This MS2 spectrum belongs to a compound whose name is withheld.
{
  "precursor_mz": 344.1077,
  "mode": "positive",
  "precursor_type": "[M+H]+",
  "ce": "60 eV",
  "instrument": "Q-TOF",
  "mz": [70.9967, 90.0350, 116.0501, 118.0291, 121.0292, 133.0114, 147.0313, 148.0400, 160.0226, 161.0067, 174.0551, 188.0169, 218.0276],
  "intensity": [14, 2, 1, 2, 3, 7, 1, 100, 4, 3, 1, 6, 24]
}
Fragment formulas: 218.0276 C11H8NO2S+, 188.0169 C10H6NOS+, 160.0226 C9H6NS+
Anyone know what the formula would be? C17H17N3O3S
List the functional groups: amide; nitrile; benzene ring; thiazole
Structure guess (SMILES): c12ccc(-c3nc(CC(=O)N(C)C(C)CC#N)cs3)cc1OCO2
